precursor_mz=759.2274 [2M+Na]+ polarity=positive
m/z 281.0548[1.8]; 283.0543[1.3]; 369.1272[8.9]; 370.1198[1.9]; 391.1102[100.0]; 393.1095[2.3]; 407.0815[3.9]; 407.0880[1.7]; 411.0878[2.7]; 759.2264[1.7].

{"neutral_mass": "368.1206", "formula": "C17H21FN2O4S", "precursor_ion": "C34H42F2N4NaO8S2+", "instrument": "Bruker timsTOF Pro 2", "collision_energy": "20/40/60 eV combined", "ccs": "248.8"}
